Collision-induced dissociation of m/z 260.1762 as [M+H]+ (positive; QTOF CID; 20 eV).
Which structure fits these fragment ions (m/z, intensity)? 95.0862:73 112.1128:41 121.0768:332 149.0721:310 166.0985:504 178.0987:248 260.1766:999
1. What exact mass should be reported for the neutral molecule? 259.1685
2. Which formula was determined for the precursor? C15H22N3O+
3. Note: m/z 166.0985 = C8H12N3O+
4. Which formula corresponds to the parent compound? C15H21N3O
5. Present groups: amide; pyrazole
6. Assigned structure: n1cc2c([nH]1)CC(C(=O)NCCC1=CCCC1)CC2
